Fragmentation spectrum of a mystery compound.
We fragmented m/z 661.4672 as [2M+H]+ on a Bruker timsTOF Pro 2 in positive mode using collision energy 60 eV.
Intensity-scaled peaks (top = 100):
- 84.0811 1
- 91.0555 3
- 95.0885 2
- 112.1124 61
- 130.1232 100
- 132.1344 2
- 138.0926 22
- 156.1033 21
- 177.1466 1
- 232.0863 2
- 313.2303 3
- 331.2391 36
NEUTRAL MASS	330.2307
PRECURSOR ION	C40H61N4O4+
FORMULA	C20H30N2O2
SMILES	CC1(C)CN(C(=O)NC2CCCC(c3ccccc3)C2)CCC1O
